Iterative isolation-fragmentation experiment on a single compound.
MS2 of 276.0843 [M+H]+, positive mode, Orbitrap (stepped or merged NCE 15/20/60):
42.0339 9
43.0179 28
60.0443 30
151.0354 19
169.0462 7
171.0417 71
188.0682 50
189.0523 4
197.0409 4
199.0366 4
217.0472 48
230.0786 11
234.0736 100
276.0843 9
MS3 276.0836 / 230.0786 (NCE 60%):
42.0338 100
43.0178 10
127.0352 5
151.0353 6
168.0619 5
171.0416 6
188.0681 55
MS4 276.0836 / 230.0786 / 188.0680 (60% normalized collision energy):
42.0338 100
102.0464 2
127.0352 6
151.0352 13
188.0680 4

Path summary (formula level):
C12H13F3NO3+, minus CH2O2 gives C11H11F3NO+, minus C2H2O gives C9H9F3N+
formula: C12H12F3NO3
smiles: CC(=O)NC(C)(C(=O)O)c1cccc(C(F)(F)F)c1
